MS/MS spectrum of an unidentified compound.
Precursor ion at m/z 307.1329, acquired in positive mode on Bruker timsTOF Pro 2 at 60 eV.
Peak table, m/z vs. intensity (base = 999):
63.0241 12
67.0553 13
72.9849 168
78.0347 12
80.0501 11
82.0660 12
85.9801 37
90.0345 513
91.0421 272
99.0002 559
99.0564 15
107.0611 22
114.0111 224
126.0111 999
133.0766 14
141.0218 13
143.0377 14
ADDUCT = [M+H]+
FORMULA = C15H19ClN4O
SMILES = Cn1cc(OC2CCCC2NCc2ccncc2Cl)cn1
